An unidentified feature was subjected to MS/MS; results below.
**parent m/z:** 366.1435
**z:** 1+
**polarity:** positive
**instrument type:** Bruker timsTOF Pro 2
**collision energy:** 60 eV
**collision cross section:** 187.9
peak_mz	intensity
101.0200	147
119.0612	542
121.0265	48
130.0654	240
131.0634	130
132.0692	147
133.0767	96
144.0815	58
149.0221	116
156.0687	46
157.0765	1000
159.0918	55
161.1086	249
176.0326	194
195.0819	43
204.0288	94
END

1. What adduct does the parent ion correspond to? [M+H]+
2. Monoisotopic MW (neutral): 365.1351
3. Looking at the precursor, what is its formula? C18H19F3N3O2+
4. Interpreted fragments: 176.0326 C7H5F3NO+, 159.0918 C10H11N2+, 157.0765 C10H9N2+, 156.0687 C10H8N2+, 130.0654 C9H8N+
5. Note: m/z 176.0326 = C7H5F3NO+
6. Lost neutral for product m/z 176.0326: C11H14N2O
7. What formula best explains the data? C18H18F3N3O2
8. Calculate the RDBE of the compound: 10
9. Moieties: amide, aniline nitrogen, benzene ring, pyridine, pyrrolidine, trifluoromethyl
10. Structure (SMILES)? O=C(Nc1ccccc1N1CCCC1)c1ccnc(OCC(F)(F)F)c1
